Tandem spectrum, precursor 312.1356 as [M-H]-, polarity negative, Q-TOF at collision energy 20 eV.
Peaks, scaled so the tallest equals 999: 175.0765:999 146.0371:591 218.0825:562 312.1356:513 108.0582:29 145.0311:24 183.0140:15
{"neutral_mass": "313.1426", "precursor_ion": "C17H18N3O3-", "fragments": "218.0825 C12H12NO3-, 175.0765 C11H11O2-, 146.0371 C7H4N3O-", "formula": "C17H19N3O3", "rdbe": "10", "groups": "amide, benzene ring, pyrazole", "smiles": "CCOc1ccc2c(c1)C=C(C(=O)NC(C)c1cn[nH]c1)CO2"}
